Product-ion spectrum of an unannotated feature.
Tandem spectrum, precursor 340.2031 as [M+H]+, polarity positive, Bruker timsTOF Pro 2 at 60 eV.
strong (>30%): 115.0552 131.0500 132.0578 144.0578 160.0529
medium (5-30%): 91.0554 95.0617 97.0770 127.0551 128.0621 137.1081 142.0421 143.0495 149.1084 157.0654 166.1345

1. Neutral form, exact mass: 339.1947
2. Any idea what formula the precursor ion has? C20H26N3O2+
3. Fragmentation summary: 160.0529 C8H6N3O+; 131.0500 C9H7O+; 115.0552 C9H7+
4. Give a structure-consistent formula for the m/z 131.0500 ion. C9H7O+
5. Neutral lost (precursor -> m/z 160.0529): C12H20O
6. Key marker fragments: 91.0554 = benzyl/tropylium
7. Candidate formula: C20H25N3O2
8. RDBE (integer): 10
9. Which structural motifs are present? amide, methoxy, benzene ring, piperidine, pyrazole
10. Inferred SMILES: COc1cccc(C2CC2C(=O)N2CCCC(c3cc(C)[nH]n3)C2)c1
